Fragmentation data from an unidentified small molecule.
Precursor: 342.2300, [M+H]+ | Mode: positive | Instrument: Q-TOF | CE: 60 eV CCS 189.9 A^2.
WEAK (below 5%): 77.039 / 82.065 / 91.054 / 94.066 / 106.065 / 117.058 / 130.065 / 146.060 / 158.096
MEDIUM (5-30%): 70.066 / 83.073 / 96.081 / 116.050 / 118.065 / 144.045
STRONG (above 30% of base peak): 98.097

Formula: C19H27N5O
Anyone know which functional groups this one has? amide; tertiary amine; benzene ring; piperidine
Propose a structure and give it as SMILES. CC(C)CN(C(=O)c1cn(-c2ccccc2)nn1)C1CCN(C)CC1
Structure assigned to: N-(1-methylpiperidin-4-yl)-N-(2-methylpropyl)-1-phenyl-1H-1,2,3-triazole-4-carboxamide
